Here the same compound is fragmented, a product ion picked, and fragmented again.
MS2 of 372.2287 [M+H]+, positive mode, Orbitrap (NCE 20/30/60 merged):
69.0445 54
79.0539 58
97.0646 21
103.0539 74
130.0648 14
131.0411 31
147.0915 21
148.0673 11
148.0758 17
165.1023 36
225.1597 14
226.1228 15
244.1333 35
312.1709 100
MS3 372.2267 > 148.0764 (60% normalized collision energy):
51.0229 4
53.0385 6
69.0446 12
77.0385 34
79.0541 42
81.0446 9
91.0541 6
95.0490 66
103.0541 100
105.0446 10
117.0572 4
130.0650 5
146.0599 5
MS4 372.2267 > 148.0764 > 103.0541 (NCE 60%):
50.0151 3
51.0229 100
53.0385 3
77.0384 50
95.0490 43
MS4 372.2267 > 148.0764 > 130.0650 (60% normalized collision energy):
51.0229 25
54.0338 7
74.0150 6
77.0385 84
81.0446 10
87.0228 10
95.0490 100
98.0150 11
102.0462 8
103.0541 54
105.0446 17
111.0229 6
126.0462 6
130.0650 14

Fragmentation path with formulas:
C21H30N3O3+ -(C12H20N2O2)-> C9H10NO+ -(CH3NO)-> C8H7+
C21H30N3O3+ -(C12H20N2O2)-> C9H10NO+ -(H2O)-> C9H8N+
1. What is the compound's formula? C21H29N3O3
2. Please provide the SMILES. CC(C)OCc1ccccc1CC(=O)NC1CC(Cn2cccn2)CC1O
